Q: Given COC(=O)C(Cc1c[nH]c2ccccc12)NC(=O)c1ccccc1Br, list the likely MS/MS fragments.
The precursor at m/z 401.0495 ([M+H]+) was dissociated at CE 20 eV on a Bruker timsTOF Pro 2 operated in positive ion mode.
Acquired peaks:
401.0496 (rel. int. 10) [C19H18BrN2O3+];
369.0245 (rel. int. 14) [C18H14BrN2O2+];
341.0292 (rel. int. 100) [C17H14BrN2O+];
202.0877 (rel. int. 48) [C12H12NO2+];
188.0713 (rel. int. 9) [C11H10NO2+];
182.9446 (rel. int. 55) [C7H4BrO+];
170.0613 (rel. int. 7) [C11H8NO+];
160.0760 (rel. int. 5) [C10H10NO+];
130.0656 (rel. int. 22) [C9H8N+]
CCS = 176.1
